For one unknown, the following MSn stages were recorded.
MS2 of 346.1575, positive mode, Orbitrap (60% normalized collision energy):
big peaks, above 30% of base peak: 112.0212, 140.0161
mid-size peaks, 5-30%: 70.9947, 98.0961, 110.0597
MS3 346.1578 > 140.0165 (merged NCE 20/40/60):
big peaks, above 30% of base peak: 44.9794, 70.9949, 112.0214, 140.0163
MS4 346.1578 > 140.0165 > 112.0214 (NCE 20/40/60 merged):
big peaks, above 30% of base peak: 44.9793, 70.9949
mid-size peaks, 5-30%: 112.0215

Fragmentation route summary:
C18H24N3O2S+ -(C12H18N2O)-> C6H6NOS+ -(CO)-> C5H6NS+
adduct: [M+H]+
formula: C18H23N3O2S
smiles: Cc1nc(C)c(C(=O)N2CCC(COc3ncccc3C)CC2)s1
